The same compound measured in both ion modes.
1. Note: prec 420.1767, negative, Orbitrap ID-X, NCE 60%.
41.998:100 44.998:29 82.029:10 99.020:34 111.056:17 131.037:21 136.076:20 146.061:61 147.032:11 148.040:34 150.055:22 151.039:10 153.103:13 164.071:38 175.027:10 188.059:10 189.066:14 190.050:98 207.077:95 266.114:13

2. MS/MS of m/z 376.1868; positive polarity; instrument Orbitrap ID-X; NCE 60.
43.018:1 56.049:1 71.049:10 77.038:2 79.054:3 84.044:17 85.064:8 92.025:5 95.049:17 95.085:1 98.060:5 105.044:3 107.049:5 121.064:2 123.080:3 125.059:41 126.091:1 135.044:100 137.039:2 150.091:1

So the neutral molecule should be 375.1785 from 420.1767 as [M+HCOO]-; 375.1795 from 376.1868 as [M+H]+.
Predicted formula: C19H25N3O5
Major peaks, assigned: from the [M+H]+ precursor, 135.044 C8H7O2+; 125.059 C7H9O2+; 95.049 C6H7O+; 84.044 C4H6NO+; 71.049 C4H7O+
Identify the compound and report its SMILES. COc1cccc(C(=O)NCC(=O)NC2CCC(=O)NC2C2CCCO2)c1
